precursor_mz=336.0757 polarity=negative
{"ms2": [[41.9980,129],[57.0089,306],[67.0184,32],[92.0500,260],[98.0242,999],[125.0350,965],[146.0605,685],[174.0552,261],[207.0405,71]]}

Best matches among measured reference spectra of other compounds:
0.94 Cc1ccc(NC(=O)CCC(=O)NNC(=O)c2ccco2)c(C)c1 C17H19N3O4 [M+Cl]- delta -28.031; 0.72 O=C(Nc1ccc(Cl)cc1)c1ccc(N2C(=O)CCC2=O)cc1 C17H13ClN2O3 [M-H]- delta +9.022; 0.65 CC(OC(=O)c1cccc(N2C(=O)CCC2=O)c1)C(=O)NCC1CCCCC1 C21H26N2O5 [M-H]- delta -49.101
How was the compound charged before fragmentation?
[M+Cl]-
Best-fit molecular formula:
C15H15N3O4
State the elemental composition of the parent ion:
C15H15ClN3O4-
Identify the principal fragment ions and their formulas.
146.0605 C9H8NO-, 125.0350 C5H5N2O2-, 98.0242 C4H4NO2-
Putative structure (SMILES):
O=C(NNC(=O)CCC(=O)Nc1ccccc1)c1ccco1
Which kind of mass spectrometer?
Orbitrap ID-X
Which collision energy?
NCE 60%
